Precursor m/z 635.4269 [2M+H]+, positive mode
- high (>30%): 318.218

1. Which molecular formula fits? C18H27N3O2
2. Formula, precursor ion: C36H55N6O4+
3. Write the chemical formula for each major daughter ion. 318.218 C18H28N3O2+
4. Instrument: Bruker timsTOF Pro 2
5. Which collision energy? 20 eV
6. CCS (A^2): 252.9
